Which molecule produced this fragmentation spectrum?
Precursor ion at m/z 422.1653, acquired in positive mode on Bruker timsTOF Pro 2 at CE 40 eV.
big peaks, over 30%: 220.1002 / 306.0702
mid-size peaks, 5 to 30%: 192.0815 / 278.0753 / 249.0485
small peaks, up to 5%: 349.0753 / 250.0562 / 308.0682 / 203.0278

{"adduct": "[M+H]+", "formula": "C22H23N5O2S", "smiles": "CC(C)(C)NC(=O)NC(=O)CSc1nnc(-c2ccccc2)c(-c2ccccc2)n1"}
